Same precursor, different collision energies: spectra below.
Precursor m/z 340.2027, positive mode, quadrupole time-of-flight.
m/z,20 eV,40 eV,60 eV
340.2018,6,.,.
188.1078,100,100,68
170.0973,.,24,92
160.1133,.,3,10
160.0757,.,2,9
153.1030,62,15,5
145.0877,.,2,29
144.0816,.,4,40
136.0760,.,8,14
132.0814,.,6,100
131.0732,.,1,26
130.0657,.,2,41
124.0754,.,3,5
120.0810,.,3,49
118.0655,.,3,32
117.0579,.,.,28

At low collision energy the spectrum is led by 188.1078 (C12H14NO+); at high energy, 132.0814 (C9H10N+) takes over.
Which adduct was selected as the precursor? [M+H]+
Identify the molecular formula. C20H25N3O2
Q: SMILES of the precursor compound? CC(NCc1noc2c1CCCC2)c1cccc(N2CCCC2=O)c1
